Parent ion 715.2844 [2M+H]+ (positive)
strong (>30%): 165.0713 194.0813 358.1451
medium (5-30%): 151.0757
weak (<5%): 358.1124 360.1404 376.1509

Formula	C20H20FNO4
Groups	amide, benzene ring, aryl fluoride
Smiles	O=C(NC1CCCOc2c(F)cccc21)c1ccc2c(c1)OCCCO2
Instrument	Bruker timsTOF Pro 2
Collision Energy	20/40/60 eV combined
Ccs	260.2
